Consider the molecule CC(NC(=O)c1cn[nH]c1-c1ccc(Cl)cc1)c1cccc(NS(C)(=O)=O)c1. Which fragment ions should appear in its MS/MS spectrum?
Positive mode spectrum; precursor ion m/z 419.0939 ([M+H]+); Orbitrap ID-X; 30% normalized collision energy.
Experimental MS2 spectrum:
118.0651 0.06 = C8H8N+
119.0729 0.14 = C8H9N+
179.0371 0.02 = C9H8ClN2+
198.0582 1.00 = C9H12NO2S+
205.0163 0.30 = C10H6ClN2O+
222.0429 0.67 = C10H9ClN3O+
341.1281 0.04
